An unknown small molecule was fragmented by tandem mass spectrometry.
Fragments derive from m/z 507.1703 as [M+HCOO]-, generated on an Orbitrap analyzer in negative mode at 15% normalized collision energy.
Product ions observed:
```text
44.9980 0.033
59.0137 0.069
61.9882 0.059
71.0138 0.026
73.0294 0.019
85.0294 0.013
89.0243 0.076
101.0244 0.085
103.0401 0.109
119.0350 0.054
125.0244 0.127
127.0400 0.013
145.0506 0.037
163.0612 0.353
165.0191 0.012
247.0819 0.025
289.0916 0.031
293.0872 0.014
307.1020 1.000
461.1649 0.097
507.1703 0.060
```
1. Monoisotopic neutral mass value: 462.1737
2. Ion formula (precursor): C21H31O14-
3. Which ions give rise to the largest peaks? 461.1649 C20H29O12-; 307.1020 C12H19O9-; 163.0612 C6H11O5-; 125.0244 C6H5O3-; 103.0401 C4H7O3-
4. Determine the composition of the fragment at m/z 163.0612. C6H11O5-
5. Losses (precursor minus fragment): CH2O2 (formic acid from the adduct) to 461.1649
6. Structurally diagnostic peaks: 59.0137 = acetate or sugar cross-ring ion
7. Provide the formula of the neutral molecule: C20H30O12
8. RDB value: 6
9. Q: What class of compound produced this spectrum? Carbohydrates and carbohydrate conjugates
10. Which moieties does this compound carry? alcohol; methoxy; glycoside; benzene ring
11. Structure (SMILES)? COc1ccc(OC2OC(COC3OC(C)C(O)C(O)C3O)C(O)C(O)C2O)cc1OC
